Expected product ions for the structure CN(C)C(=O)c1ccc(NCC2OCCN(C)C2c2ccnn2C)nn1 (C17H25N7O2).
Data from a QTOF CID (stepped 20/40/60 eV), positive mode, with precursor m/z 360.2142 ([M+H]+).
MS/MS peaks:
m/e	abundance
72.0447	0.15
86.0600	0.09
95.0608	0.07
96.0686	0.05
109.0760	0.03
112.0763	0.18
125.0715	0.82
134.0354	0.03
179.0931	0.33
182.1295	0.21
194.1281	0.06
285.1466	0.45
360.2150	1.00
Collision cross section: 185.4
